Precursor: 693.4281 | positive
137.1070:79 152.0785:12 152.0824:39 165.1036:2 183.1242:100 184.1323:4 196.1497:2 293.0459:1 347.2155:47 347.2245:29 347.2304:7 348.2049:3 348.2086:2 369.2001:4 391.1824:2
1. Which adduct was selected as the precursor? [2M+H]+
2. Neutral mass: 346.2117
3. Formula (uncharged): C17H26N6O2
4. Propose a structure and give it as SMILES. CCn1nc(C)c(CC(=O)N(C)CC2OCCC2c2ncn[nH]2)c1C
5. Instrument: Bruker timsTOF Pro 2
6. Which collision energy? 60 eV
7. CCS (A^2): 266.0
